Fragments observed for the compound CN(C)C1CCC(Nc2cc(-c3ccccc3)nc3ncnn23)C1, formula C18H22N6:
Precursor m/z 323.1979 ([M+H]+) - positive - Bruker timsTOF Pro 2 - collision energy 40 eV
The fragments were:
S >30%: [112.113 [C7H14N+]	212.094 [C11H10N5+]]
M 5-30%: [71.073 [C4H9N+]	171.068 [C9H7N4+]	278.141 [C16H16N5+]]
W <5%: [128.050	323.199 [C18H23N6+]]
